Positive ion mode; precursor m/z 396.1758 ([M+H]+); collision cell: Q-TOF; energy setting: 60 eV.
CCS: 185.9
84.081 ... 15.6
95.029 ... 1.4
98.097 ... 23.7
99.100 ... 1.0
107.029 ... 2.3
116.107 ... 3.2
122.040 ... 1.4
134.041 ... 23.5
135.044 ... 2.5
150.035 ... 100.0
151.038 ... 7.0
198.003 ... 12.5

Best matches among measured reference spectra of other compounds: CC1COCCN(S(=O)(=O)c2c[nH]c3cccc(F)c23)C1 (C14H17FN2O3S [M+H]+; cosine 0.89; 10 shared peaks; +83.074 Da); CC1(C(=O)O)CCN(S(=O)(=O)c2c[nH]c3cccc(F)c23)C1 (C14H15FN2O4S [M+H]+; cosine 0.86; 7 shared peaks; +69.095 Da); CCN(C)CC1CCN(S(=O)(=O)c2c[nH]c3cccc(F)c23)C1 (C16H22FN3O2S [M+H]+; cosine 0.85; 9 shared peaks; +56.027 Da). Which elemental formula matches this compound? C19H26FN3O3S. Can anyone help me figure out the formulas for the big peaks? 198.003 C8H5FNO2S+; 134.041 C8H5FN+; 116.107 C6H14NO+; 98.097 C6H12N+; 84.081 C5H10N+. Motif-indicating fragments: 84.081 = tetrahydropyridinium (piperidine type). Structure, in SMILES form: S(=O)(=O)(c1c[nH]c2cccc(F)c12)N1CCC(OCCN2CCCC2)CC1.
